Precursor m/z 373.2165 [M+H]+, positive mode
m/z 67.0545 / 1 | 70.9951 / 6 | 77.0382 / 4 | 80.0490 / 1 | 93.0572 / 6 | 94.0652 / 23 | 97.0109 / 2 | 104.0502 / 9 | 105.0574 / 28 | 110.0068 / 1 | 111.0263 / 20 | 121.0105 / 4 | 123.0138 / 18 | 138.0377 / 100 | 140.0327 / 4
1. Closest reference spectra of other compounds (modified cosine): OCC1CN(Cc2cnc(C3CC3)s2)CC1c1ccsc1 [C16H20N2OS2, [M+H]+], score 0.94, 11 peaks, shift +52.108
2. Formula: C19H28N6S
3. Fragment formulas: 138.0377 C7H8NS+, 123.0138 C6H5NS+, 94.0652 C6H8N+
4. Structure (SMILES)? C1CC(N(C)Cc2nccc(N)n2)CCCN1Cc1cnc(C2CC2)s1
5. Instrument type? Bruker timsTOF Pro 2
6. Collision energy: 60 eV
7. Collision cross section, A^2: 188.6
